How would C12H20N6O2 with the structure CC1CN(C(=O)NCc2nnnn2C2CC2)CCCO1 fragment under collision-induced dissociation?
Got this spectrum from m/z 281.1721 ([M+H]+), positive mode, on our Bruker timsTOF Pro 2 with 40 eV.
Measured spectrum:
- big peaks [over 30%]: 84.0448 [C4H6NO+], 116.1075 [C6H14NO+], 142.0873 [C7H12NO2+], 166.0731 [C6H8N5O+], 114.0921 [C6H12NO+], 123.0555 [C6H7N2O+], 83.0245 [C3H3N2O+]
- mid-size peaks [5 to 30%]: 98.0969 [C6H12N+], 86.0604 [C4H8NO+], 72.0813 [C4H10N+], 96.0813 [C6H10N+]
- small peaks [up to 5%]: 99.0306, 95.0616 [C5H7N2+], 79.0547 [C6H7+], 86.0970 [C5H12N+]
